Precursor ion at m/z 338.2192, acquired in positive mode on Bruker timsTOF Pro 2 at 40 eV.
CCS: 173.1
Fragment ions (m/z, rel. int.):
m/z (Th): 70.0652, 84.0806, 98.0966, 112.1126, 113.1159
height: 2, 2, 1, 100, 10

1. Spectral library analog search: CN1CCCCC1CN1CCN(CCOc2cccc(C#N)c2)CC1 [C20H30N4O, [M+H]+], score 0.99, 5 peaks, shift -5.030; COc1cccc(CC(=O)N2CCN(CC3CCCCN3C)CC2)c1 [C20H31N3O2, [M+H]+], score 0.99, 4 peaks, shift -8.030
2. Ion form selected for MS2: [M+H]+
3. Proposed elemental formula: C16H27N5O3
4. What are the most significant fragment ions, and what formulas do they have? 112.1126 C7H14N+
5. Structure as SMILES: Cc1nn(CC(=O)N2CCN(CC3CCCCN3C)CC2)c(=O)o1
